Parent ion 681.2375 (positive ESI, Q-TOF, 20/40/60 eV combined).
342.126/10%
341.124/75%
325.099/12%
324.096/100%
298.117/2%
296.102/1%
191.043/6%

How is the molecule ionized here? [2M+H]+. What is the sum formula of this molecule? C15H15F3N4O2. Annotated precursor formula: C30H31F6N8O4+.
